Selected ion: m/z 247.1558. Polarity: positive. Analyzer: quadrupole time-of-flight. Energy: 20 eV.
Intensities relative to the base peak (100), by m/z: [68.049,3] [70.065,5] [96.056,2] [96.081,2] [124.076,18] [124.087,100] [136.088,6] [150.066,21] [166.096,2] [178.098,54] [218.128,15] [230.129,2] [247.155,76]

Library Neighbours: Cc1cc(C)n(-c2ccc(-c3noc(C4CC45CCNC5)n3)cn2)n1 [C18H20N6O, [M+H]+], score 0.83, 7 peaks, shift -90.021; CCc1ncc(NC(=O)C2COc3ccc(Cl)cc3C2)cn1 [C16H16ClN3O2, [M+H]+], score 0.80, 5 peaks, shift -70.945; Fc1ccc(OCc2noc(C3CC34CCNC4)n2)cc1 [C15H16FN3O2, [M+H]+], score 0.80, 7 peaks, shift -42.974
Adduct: [M+H]+
Neutral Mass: 246.1481
Formula: C13H18N4O
Precursor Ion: C13H19N4O+
Fragments: 178.098 C9H12N3O+, 150.066 C7H8N3O+, 124.087 C6H10N3+
Groups: amide, secondary amine, pyrrolidine, pyrazole
Smiles: O=C(C1CC12CCNC2)N1CCCn2nccc21
